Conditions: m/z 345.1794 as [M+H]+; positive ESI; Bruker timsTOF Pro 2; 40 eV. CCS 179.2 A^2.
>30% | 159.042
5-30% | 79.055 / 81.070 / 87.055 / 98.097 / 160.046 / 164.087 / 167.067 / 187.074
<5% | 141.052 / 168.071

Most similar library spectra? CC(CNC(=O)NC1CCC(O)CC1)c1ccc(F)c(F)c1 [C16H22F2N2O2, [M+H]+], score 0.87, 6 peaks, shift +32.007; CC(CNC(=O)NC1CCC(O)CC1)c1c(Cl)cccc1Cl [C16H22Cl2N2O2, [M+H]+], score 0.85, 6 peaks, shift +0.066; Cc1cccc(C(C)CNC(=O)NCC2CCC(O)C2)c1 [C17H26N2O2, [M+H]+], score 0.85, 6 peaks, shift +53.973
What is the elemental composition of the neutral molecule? C17H23F3N2O2
Peak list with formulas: 187.074 C10H10F3+; 164.087 C10H11FN+; 159.042 C8H6F3+; 98.097 C6H12N+; 87.055 C3H7N2O+; 81.070 C6H9+; 79.055 C6H7+
Deduced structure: CC(Cc1ccc(C(F)(F)F)cc1)NC(=O)NC1CCC(O)CC1
